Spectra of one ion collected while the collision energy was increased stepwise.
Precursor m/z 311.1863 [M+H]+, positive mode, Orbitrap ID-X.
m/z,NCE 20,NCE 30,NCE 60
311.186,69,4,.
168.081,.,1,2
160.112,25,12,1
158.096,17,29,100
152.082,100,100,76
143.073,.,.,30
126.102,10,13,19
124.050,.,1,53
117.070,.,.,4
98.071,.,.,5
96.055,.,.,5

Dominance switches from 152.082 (C7H10N3O+) to 158.096 (C11H12N+) across the collision energy range.
Fragments	160.112 C11H14N+; 158.096 C11H12N+; 152.082 C7H10N3O+; 143.073 C10H9N+; 126.102 C6H12N3+; 124.050 C5H6N3O+
Formula	C18H22N4O
Name	N-(3-ethyl-1-methyl-1H-pyrazol-5-yl)-2-(1-methyl-1H-indol-3-yl)propanamide
Smiles	CCc1cc(NC(=O)C(C)c2cn(C)c3ccccc23)n(C)n1
